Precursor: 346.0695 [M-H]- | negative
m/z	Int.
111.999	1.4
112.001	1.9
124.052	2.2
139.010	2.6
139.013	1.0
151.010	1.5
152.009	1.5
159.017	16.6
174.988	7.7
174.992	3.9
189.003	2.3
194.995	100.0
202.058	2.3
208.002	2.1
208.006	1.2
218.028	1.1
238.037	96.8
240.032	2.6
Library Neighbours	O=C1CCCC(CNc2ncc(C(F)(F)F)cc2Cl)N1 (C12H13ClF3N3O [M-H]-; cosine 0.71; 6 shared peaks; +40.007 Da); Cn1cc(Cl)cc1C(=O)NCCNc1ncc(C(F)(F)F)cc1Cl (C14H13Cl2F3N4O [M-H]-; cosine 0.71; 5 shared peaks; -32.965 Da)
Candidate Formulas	C13H13ClF3N5O (+2.0 ppm), C9H15ClN9O2P (-2.0 ppm), C12H21Cl2F2N3S (-9.7 ppm), C21H17NS2 (-10.0 ppm); 96 CHNOPSFCl formulas within 10 ppm
Formula	C13H13ClF3N5O
Fragments	238.037 C8H8ClF3N3-; 194.995 C6H3ClF3N2-; 174.988 C6H2ClF2N2-; 159.017 C6H2F3N2-
Rdbe	8
Smiles	O=C(Cn1cccn1)NCCNc1ncc(C(F)(F)F)cc1Cl
Instrument	Bruker timsTOF Pro 2
Collision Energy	40 eV
Ccs	172.4
